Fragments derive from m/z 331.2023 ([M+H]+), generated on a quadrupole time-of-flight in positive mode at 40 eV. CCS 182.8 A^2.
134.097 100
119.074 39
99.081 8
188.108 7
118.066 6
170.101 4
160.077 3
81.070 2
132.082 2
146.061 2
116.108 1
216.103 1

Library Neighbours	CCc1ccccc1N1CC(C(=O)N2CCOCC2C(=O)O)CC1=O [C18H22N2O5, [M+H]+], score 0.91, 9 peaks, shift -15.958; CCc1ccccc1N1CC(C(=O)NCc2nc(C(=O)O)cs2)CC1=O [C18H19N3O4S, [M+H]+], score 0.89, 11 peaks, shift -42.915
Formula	C19H26N2O3
Fragments	188.108 C12H14NO+; 134.097 C9H12N+; 119.074 C8H9N+; 118.066 C8H8N+; 99.081 C6H11O+
Smiles	CCc1ccccc1N1CC(C(=O)NC(C)C2CCCO2)CC1=O
